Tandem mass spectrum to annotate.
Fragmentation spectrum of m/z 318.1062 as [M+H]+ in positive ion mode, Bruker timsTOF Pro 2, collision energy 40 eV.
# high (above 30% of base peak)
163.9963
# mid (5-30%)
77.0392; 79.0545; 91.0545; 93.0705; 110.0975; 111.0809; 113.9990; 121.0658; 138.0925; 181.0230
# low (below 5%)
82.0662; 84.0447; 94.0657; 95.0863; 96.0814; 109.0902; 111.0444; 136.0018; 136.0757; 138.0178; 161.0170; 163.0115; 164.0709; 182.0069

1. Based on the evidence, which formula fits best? C13H14F3N3O3
2. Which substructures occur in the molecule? amide, lactam, trifluoromethyl
3. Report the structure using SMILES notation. O=C1CCC(NC(=O)c2ncoc2C(F)(F)F)C(C2CC2)N1
